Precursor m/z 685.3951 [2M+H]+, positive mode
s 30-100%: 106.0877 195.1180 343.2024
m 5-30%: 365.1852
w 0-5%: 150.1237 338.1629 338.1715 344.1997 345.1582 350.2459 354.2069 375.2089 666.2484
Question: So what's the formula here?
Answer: C20H26N2O3
Question: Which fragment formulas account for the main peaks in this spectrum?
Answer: 343.2024 C20H27N2O3+; 195.1180 C15H15+; 106.0877 C4H12NO2+
Question: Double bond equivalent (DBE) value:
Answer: 9
Question: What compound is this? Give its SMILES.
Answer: COCC(O)CNC(=O)NC(c1ccccc1C)c1ccccc1C
Question: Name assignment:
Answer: 1-[bis(2-methylphenyl)methyl]-3-[(2R)-2-hydroxy-3-methoxypropyl]urea
Question: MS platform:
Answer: Bruker timsTOF Pro 2
Question: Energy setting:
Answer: stepped 20/40/60 eV
Question: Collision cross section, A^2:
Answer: 256.7
